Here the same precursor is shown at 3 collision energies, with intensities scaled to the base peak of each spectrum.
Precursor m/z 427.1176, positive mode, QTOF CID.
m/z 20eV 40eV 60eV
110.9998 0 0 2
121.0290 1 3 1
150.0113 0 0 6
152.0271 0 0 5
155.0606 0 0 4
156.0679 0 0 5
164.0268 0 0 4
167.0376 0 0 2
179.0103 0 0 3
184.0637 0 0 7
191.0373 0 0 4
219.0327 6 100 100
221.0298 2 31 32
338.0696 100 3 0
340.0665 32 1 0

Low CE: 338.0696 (C18H13ClN3O2+) most intense. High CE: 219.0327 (C11H8ClN2O+) most intense.
ADDUCT	[M+H]+
FRAGMENTS	338.0696 C18H13ClN3O2+, 219.0327 C11H8ClN2O+
FORMULA	C21H19ClN4O4
SMILES	n1(-c2cccc(Cl)c2)ncc(C(=O)Nc2ccc(C(=O)NCC(=O)OC)cc2)c1C
